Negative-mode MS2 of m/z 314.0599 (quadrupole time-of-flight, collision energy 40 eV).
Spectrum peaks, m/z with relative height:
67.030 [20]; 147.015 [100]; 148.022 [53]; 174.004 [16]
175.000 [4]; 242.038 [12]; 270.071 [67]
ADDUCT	[M-H]-
FORMULA	C15H13N3O3S
GROUPS	carboxylic acid; amide; benzene ring; thiophene; pyrazole
SMILES	CCn1cc(C(=O)Nc2ccc3sc(C(=O)O)cc3c2)cn1
